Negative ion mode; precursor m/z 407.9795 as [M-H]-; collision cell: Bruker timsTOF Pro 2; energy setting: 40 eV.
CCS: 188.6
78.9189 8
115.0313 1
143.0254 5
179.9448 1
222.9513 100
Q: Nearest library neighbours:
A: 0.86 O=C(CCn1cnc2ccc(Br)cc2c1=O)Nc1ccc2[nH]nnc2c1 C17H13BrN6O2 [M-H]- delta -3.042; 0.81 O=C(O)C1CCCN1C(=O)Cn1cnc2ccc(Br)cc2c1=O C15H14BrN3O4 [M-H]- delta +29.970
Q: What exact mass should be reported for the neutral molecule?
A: 408.9874
Q: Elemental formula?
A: C16H10BrF2N3O3
Q: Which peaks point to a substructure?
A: 78.9189 = bromide
Q: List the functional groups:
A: amide; phenol; benzene ring; aryl fluoride; aryl bromide
Q: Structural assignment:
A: O=C(NCc1noc(-c2cccc(Br)c2)n1)c1c(O)cc(F)cc1F
